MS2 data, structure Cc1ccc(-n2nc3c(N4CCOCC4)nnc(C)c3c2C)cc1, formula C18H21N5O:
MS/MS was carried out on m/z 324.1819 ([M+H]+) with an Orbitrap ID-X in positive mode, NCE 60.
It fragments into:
324.182 100 C18H22N5O+
237.113 54 C14H13N4+
280.156 38 C16H18N5+
239.129 29 C14H15N4+
222.102 18 C14H12N3+
132.080 17
253.144 15
42.034 13 C2H4N+
198.102 12
267.124 11
56.049 7 C3H6N+
210.102 7
223.098 6 C13H11N4+
278.140 6 C16H16N5+
68.049 5 C4H6N+
209.107 5
224.118 5
119.060 5
196.099 5
86.059 5 C4H8NO+
